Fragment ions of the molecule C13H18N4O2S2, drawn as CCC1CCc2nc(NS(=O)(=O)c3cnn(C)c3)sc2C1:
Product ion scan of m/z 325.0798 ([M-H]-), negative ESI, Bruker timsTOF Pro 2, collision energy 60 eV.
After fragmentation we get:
81.046/999
145.008/109
124.011/73
180.072/44
95.979/35
150.027/31
91.031/26
151.035/21
